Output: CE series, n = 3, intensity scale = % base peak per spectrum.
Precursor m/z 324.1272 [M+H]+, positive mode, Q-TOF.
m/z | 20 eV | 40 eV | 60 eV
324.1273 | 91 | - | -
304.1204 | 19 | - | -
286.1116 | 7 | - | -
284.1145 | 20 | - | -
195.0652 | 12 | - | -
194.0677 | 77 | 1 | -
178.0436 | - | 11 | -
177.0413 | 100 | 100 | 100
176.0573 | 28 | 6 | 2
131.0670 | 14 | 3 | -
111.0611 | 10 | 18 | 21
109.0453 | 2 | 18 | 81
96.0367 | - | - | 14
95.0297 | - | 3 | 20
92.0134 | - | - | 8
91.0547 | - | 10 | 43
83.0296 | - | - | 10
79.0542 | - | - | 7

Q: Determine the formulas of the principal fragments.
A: 304.1204 C14H15FN5O2+; 284.1145 C14H14N5O2+; 194.0677 C7H8N5O2+; 177.0413 C7H5N4O2+; 131.0670 C7H9F2+; 109.0453 C7H6F+; 95.0297 C6H4F+; 91.0547 C7H7+
Q: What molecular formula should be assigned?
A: C14H15F2N5O2
Q: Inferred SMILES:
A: Cn1cnc2c(C(=O)NCC34CCCC3C4(F)F)n[nH]c2c1=O
